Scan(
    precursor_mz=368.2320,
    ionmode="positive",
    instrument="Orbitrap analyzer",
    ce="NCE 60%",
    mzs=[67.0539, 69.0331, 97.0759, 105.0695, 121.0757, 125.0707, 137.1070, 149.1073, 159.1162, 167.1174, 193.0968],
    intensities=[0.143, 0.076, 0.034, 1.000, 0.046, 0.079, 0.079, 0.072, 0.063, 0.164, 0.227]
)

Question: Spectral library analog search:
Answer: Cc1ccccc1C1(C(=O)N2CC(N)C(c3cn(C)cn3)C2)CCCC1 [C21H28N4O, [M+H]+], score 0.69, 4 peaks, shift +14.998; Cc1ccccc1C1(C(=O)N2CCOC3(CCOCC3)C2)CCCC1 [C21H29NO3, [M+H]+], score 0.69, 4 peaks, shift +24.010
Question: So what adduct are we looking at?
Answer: [M+H]+
Question: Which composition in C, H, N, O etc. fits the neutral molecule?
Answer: C22H29N3O2
Question: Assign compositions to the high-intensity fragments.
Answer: 193.0968 C10H13N2O2+, 167.1174 C9H15N2O+, 125.0707 C6H9N2O+, 105.0695 C8H9+, 67.0539 C5H7+
Question: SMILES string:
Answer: c1(C2(NC(=O)C3CCOC3c3nccn3CC)CCCC2)cccc(C)c1
